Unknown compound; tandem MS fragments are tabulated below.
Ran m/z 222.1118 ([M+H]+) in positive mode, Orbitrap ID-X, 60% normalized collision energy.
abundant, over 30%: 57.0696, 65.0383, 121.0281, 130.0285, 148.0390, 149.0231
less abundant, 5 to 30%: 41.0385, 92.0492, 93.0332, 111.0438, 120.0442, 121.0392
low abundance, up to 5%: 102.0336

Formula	C12H15NO3
Groups	carboxylic acid, amide, benzene ring
Smiles	CC(C)(C)NC(=O)c1ccccc1C(=O)O
